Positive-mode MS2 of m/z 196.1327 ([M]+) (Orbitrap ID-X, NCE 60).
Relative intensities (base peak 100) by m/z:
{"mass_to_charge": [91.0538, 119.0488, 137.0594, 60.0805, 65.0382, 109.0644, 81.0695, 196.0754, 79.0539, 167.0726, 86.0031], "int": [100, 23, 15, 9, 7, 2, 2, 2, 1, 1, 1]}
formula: C11H18NO2+
name: Coryneine
smiles: C[N+](C)(C)CCc1ccc(O)c(O)c1
